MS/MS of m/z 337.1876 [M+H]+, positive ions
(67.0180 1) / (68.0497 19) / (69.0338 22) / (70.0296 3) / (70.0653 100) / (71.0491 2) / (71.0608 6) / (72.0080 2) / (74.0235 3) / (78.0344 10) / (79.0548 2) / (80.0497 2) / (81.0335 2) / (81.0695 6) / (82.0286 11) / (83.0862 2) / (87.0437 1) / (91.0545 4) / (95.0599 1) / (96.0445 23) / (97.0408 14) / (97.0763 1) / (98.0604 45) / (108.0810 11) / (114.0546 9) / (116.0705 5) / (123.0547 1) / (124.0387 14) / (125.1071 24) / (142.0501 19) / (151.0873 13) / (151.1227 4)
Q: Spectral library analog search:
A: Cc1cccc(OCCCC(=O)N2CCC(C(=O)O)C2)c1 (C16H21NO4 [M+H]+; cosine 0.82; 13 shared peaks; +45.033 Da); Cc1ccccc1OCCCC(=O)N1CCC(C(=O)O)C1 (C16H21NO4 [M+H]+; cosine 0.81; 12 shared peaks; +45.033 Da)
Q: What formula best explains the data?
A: C16H24N4O4
Q: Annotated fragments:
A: 125.1071 C7H13N2+; 98.0604 C5H8NO+; 96.0445 C5H6NO+; 70.0653 C4H8N+; 69.0338 C4H5O+
Q: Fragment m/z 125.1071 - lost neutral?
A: C9H12N2O4
Q: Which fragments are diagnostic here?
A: 70.0653 = pyrrolinium (proline/pyrrolidine immonium)
Q: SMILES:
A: O=C(NC(C)c1nc(C2CCCCC2)no1)N1CCC(C(=O)O)C1
Q: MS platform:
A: Bruker timsTOF Pro 2
Q: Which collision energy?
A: 60 eV
Q: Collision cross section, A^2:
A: 184.9
